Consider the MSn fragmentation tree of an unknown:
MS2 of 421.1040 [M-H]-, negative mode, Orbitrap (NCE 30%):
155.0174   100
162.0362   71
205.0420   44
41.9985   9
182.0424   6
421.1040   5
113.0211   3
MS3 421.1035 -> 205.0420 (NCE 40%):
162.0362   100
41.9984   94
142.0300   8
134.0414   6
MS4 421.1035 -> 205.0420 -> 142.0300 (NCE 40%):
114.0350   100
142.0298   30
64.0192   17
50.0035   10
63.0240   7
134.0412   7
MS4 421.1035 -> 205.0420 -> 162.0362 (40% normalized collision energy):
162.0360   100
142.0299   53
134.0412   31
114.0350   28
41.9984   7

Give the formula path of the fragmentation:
C20H19F2N2O4S- -(C10H13FO2S)-> C10H6FN2O2- -(CH2FNO)-> C9H4NO-
C20H19F2N2O4S- -(C10H13FO2S)-> C10H6FN2O2- -(CHNO)-> C9H5FNO-
Q: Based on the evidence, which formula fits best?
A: C20H20F2N2O4S
Q: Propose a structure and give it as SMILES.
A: c1cc(S(=O)(=O)CCCN2C(=O)NC(C)(c3ccc(F)cc3F)C2=O)ccc1C
Q: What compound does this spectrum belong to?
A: 5-(2,4-difluorophenyl)-5-methyl-3-[3-(4-methylbenzenesulfonyl)propyl]imidazolidine-2,4-dione
